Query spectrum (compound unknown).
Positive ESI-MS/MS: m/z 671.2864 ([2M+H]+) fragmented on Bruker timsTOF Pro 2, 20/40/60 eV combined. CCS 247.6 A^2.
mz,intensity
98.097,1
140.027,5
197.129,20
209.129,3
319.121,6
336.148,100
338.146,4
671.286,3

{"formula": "C17H22ClN3O2", "smiles": "NCC1CCCN(C(=O)C2CC(=O)N(c3ccccc3Cl)C2)C1", "name": "4-[3-(aminomethyl)piperidine-1-carbonyl]-1-(2-chlorophenyl)pyrrolidin-2-one"}
